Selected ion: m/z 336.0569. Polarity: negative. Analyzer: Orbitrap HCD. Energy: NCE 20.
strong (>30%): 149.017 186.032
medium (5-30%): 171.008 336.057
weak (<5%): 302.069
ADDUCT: [M-H]-
NEUTRAL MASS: 337.0652
CANDIDATE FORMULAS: C10H16ClF4N3OS (+0.9 ppm), C8H12F5N5O2S (+2.9 ppm), C15H16ClN3O2S (-3.0 ppm), C8H21ClN3O5PS (+4.1 ppm); 46 CHNOPSFCl formulas within 5 ppm
FORMULA: C15H16ClN3O2S
PRECURSOR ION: C15H15ClN3O2S-
FRAGMENTS: 186.032 C8H9ClNO2-
SMILES: O(C)c1cc(Cl)c(OC)cc1NC(=S)NCc1cccnc1
